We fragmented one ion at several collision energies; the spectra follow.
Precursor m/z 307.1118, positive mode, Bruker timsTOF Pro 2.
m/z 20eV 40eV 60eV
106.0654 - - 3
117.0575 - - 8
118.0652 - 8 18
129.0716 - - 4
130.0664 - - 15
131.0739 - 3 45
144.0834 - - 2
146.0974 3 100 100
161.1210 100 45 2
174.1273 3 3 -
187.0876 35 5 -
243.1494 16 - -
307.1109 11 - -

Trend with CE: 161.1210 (C11H15N+) dominant early, 146.0974 (C10H12N+) dominant late.
Name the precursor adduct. [M+H]+. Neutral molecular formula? C15H18N2O3S. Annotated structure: CC1(C)CCN(S(=O)(=O)Cc2ccon2)c2ccccc21.
